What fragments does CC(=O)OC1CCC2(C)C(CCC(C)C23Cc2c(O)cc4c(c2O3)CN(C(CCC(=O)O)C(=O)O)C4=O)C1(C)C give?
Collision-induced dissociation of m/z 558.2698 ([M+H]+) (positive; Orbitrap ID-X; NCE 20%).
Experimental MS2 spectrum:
mass: 189.164,191.180,290.066,308.077,346.092,452.244,480.239,498.249,512.266,558.271
INTENSITY: 440,730,71,479,55,209,190,999,65,261
